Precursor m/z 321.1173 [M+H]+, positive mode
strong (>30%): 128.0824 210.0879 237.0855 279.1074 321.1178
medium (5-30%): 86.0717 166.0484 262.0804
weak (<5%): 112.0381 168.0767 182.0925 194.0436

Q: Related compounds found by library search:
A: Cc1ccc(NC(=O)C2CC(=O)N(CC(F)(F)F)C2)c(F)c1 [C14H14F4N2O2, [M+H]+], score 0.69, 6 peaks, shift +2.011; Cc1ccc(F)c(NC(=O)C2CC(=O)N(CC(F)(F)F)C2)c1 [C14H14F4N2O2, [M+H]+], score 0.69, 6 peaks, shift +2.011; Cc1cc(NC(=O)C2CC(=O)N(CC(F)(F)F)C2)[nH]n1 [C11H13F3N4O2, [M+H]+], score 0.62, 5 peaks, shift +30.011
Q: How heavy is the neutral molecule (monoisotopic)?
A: 320.1096
Q: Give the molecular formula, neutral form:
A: C12H15F3N4O3
Q: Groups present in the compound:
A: amide; lactam; trifluoromethyl
Q: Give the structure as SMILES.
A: Cc1nc(CN(C)C(=O)C2CC(=O)N(CC(F)(F)F)C2)no1
Q: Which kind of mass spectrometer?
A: Bruker timsTOF Pro 2
Q: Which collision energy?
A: 20 eV
Q: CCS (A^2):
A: 158.9
